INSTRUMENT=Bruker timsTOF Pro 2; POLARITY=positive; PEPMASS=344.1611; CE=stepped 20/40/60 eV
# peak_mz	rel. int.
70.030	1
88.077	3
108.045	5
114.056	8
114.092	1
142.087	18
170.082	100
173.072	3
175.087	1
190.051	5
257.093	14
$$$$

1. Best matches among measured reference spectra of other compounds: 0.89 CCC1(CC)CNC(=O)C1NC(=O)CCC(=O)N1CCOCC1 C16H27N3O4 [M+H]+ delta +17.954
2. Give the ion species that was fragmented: [M+H]+
3. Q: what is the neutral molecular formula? C18H21N3O4
4. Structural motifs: amide; benzene ring; morpholine
5. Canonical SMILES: O=C(CCC(=O)N1CCOCC1)Nc1ccc2oc(C3CC3)nc2c1
